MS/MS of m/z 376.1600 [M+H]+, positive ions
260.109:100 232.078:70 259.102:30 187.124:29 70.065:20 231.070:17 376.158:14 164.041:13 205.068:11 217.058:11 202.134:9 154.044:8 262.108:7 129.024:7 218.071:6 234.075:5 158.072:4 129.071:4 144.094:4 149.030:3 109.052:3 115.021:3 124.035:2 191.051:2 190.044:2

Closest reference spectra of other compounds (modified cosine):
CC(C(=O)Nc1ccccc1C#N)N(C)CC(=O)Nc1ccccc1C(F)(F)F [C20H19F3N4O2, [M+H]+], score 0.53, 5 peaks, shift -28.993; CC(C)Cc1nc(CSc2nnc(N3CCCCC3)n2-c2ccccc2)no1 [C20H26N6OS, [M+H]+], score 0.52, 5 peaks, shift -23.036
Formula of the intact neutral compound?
C21H21N5S
Any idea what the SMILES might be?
Cc1ccc(-n2c(SCc3cccc(C#N)c3)nnc2N2CCCC2)cc1
Which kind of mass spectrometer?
Bruker timsTOF Pro 2
Collision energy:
40 eV
CCS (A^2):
188.8
